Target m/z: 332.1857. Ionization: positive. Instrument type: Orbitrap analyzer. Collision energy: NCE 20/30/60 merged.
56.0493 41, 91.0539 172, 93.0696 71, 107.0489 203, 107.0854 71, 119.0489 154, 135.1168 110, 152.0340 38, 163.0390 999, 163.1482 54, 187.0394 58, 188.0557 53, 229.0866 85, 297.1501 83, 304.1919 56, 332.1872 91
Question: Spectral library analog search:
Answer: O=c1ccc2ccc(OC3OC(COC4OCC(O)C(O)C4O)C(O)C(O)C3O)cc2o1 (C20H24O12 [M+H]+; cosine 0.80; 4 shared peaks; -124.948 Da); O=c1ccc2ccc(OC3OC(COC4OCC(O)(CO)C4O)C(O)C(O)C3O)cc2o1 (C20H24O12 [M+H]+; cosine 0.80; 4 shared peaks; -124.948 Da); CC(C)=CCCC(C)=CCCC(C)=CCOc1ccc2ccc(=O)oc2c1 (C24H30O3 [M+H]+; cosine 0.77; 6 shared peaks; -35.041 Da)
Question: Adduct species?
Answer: [M+NH4]+
Question: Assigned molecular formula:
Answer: C19H22O4
Question: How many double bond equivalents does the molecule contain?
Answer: 9
Question: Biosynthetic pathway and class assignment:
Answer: Shikimates and Phenylpropanoids / Coumarins / Simple coumarins
Question: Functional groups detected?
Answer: alcohol, benzene ring
Question: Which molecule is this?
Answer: Anisocoumarin h
Question: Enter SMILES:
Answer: CC(C)=CC(O)CC(C)=CCOc1ccc2ccc(=O)oc2c1
Question: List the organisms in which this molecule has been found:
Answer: Zanthoxylum schinifolium, Baccharis darwinii, Zanthoxylum rhoifolium and others
